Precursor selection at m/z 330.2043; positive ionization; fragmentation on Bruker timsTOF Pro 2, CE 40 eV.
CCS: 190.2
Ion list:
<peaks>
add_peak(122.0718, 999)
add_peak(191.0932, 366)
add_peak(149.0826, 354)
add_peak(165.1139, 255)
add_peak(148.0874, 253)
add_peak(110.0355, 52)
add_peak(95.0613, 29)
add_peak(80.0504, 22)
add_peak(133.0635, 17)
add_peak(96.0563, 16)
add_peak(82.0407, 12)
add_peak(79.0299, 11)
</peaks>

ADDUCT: [M+H]+
FORMULA: C16H23N7O
GROUPS: aniline nitrogen, urea, piperazine, pyrazole, pyrimidine
SMILES: CC(C)(C)n1cc(NC(=O)N2CCN(c3ncccn3)CC2)cn1
